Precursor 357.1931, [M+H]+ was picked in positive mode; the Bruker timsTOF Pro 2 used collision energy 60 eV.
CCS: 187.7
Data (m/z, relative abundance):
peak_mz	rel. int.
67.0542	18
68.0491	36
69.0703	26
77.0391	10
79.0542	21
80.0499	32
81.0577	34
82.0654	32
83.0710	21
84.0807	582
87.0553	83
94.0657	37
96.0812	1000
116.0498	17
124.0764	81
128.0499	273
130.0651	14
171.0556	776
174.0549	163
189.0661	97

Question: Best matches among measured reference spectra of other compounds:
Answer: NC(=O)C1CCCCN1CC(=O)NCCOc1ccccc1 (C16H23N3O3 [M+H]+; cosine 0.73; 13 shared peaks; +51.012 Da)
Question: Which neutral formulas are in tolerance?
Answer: C19H24N4O3 (+2.8 ppm), C16H28ClF3N2O (+4.5 ppm), C16H25F5N2O (-8.1 ppm); 49 CHNOPSFCl formulas within 10 ppm
Question: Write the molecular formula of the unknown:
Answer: C19H24N4O3
Question: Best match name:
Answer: ethyl 4-{[1-(carbamoylmethyl)piperidin-4-yl]amino}quinoline-3-carboxylate
Question: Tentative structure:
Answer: CCOC(=O)c1cnc2ccccc2c1NC1CCN(CC(N)=O)CC1
